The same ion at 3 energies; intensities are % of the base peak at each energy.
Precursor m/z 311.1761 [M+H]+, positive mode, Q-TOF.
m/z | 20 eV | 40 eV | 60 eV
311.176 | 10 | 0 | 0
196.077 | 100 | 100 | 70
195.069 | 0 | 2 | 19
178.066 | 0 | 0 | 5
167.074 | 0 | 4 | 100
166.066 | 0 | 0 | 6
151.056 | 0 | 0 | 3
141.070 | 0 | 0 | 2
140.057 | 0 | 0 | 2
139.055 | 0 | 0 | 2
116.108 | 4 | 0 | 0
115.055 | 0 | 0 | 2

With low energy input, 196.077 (C13H10NO+) is the prominent product ion; with high energy input, 167.074 (C12H9N+) is.
FORMULA: C19H22N2O2
SMILES: c1ccc(Nc2ccccc2C(=O)NCCC2CCCO2)cc1
